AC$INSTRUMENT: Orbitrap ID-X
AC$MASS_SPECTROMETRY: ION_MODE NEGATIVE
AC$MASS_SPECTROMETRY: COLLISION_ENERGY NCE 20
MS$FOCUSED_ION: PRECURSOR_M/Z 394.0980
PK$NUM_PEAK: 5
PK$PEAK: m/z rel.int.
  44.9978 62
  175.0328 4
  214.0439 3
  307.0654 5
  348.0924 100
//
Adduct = [M+HCOO]-
Candidate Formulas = C18H15N5OS (+0.2 ppm), C17H17ClFN3O2 (+1.3 ppm), C13H15F4N5S (+3.9 ppm), C10H19F3N3O5P (-4.7 ppm); 39 CHNOPSFCl formulas within 5 ppm
Formula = C18H15N5OS
Precursor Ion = C19H16N5O3S-
Smiles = Cc1nn2c(CNC(=O)c3cccnc3)c(-c3ccccc3)nc2s1
Name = N-({2-METHYL-6-PHENYLIMIDAZO[2,1-B][1,3,4]THIADIAZOL-5-YL}METHYL)PYRIDINE-3-CARBOXAMIDE
